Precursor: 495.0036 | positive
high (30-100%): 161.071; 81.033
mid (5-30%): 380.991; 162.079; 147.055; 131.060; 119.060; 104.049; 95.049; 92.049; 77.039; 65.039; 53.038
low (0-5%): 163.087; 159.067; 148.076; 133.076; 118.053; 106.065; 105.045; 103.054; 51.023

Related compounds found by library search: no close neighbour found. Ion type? [M+H]+. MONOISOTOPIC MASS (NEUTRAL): 493.9970. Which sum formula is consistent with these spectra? C20H19BrN2O4S2. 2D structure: COc1ccc(C=NNS(=O)(=O)c2ccc(Br)cc2)cc1CSCc1ccco1. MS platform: Orbitrap ID-X, MSn scans merged into one pseudo-MS2. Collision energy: stepped or merged NCE 20/30/40/60.
